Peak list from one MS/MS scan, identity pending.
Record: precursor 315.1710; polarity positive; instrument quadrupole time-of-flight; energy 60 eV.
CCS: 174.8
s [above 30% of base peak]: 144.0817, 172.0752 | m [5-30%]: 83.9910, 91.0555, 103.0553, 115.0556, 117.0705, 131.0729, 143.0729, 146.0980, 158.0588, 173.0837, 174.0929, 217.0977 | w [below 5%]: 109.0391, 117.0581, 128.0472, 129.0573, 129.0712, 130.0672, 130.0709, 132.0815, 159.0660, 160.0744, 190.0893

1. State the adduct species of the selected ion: [M+H]+
2. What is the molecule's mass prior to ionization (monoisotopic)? 314.1630
3. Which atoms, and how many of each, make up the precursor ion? C18H23N2O3+
4. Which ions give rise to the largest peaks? 174.0929 C11H12NO+, 173.0837 C11H11NO+, 172.0752 C11H10NO+, 144.0817 C10H10N+, 131.0729 C9H9N+
5. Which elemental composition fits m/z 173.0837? C11H11NO+
6. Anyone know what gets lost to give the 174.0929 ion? C7H11NO2
7. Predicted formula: C18H22N2O3
8. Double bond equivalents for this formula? 9
9. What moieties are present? amide, alcohol, benzene ring, pyridine
10. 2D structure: C(CO)(NC(=O)c1c(C)c(=O)n(C)c2ccccc12)C1CCC1
